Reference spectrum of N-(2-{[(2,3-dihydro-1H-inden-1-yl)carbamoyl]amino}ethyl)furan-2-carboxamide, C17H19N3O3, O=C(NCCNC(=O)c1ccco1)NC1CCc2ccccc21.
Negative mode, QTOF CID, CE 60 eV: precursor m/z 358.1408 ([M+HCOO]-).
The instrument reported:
major, 30-100%: m/z 67.0176 [C4H3O-] 85.0410 [C3H5N2O-]
moderate, 5-30%: m/z 153.0676 [C7H9N2O2-]
